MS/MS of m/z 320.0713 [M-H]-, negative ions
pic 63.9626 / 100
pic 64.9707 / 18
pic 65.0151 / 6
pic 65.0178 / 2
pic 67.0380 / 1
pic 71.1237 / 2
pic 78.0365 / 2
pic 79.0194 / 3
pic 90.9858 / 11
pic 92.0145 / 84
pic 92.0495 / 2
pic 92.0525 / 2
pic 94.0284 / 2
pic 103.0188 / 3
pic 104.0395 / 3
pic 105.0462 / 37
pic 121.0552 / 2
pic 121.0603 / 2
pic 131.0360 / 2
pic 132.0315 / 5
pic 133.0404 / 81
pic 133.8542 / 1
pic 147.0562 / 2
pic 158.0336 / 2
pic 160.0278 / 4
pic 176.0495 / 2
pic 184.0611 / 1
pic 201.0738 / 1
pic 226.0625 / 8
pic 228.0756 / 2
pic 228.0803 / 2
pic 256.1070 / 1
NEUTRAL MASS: 321.0783
FORMULA: C14H15N3O4S
SMILES: O=C(c1cc(-c2ccco2)[nH]n1)N1CC2CCS(=O)(=O)C2C1
INSTRUMENT: Bruker timsTOF Pro 2
COLLISION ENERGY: 60 eV
CCS: 175.8
